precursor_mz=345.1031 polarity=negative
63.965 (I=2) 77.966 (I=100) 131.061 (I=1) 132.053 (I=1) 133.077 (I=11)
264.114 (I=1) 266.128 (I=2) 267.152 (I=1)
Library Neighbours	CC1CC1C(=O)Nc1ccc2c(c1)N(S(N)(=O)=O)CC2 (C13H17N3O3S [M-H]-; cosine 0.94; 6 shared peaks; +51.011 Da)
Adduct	[M-H]-
Formula	C16H18N4O3S
Smiles	NS(=O)(=O)N1CCc2ccc(NC(=O)CCc3ccncc3)cc21
Instrument	Bruker timsTOF Pro 2
Collision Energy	40 eV
Ccs	178.4
